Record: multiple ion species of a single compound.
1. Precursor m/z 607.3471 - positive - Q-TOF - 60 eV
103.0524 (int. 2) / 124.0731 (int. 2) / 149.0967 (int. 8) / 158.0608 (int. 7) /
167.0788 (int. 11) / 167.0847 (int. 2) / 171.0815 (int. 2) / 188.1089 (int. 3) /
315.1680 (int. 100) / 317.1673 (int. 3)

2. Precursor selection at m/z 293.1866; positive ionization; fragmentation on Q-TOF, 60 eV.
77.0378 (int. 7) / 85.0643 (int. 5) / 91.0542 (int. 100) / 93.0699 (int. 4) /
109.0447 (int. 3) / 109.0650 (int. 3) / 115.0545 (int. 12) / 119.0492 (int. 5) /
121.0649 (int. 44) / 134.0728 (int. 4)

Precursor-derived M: 292.1789 from 607.3471 as [2M+Na]+, 292.1793 from 293.1866 as [M+H]+.
From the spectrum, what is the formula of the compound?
C16H24N2O3
Assign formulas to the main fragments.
from the [M+H]+ precursor, 134.0728 C9H10O+, 115.0545 C9H7+, 91.0542 C7H7+, 85.0643 C5H9O+, 77.0378 C6H5+
Give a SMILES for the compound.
COc1ccccc1C(C)(C)NC(=O)NCC1CCCO1
